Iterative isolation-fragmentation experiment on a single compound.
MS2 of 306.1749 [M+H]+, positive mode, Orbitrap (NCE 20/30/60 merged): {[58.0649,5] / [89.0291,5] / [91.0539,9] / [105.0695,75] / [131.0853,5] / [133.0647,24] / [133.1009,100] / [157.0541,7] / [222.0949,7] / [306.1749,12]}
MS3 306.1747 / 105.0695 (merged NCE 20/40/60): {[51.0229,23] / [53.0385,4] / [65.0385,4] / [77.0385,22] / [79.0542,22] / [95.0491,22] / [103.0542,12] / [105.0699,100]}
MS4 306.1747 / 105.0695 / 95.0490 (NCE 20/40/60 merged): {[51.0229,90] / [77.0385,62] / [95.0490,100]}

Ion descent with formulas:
C15H24N5S+, minus C7H15N5S gives C8H9+
{"formula": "C15H23N5S", "smiles": "C(CCSc1nnnn1C)NCc1ccc(C(C)C)cc1", "name": "3-[(1-methyl-1H-tetrazol-5-yl)sulfanyl]-N-[4-(propan-2-yl)benzyl]propan-1-amine"}
